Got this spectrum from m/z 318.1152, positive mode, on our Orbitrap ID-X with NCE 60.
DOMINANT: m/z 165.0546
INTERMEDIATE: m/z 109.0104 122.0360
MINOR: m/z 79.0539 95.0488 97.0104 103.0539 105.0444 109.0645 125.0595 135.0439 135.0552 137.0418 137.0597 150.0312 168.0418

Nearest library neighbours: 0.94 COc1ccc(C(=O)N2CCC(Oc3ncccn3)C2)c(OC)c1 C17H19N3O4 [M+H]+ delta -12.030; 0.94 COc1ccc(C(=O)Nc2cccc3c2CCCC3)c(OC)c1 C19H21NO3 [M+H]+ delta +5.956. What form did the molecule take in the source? [M+H]+. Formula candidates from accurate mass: C12H20ClN5OS (+0.7 ppm), C18H12FN5 (+0.8 ppm), C10H13F6N5 (+1.3 ppm), C17H19NO3S (-2.0 ppm); 25 CHNOPSFCl formulas within 5 ppm. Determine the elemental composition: C17H19NO3S. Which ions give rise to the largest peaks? 165.0546 C9H9O3+; 135.0439 C8H7O2+; 122.0360 C7H6O2+; 109.0645 C7H9O+; 109.0104 C6H5S+; 95.0488 C6H7O+. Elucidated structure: COc1ccc(C(=O)NCC2(c3ccsc3)CC2)c(OC)c1.
